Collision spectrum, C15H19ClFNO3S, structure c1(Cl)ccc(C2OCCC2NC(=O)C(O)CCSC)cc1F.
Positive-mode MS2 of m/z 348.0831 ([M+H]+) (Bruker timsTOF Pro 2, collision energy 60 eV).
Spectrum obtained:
128.991 6
133.046 12
134.053 24
143.007 100
146.054 30
148.057 12
156.002 5
156.986 7
162.072 9
163.080 8
169.022 4
186.049 4
